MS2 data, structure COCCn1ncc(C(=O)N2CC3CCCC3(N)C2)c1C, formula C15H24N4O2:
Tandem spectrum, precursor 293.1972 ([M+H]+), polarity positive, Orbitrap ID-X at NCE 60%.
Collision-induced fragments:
intense:
59.0489	109.0394	167.0816
moderate:
123.0552
